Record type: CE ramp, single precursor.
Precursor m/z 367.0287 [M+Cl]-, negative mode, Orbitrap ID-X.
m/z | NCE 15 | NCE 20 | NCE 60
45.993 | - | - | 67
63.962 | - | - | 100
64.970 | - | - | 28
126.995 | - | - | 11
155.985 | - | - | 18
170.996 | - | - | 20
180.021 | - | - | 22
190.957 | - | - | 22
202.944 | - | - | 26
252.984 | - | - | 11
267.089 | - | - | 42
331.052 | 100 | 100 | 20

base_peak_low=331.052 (C13H16ClN2O4S-); base_peak_high=63.962 (O2S-)
Main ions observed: 331.052 C13H16ClN2O4S-, 155.985 C6H3ClNO2-, 64.970 HO2S-, 63.962 O2S-, 45.993 NO2-
Formula: C13H17ClN2O4S
SMILES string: CC1CCC(NS(=O)(=O)c2ccc(Cl)c([N+](=O)[O-])c2)CC1
Identified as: 4-chloro-N-(4-methylcyclohexyl)-3-nitrobenzenesulfonamide
